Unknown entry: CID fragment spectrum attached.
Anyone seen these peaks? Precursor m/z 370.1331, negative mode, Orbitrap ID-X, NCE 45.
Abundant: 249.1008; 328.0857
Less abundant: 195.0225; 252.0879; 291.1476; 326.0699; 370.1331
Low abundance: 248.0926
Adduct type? [M-H]-
Formula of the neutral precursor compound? C18H21N5O2S
Best-matching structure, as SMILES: C(C)(C)n1c(-c2ccnc(Nc3ccc(S(C)(=O)=O)cc3)n2)cnc1C
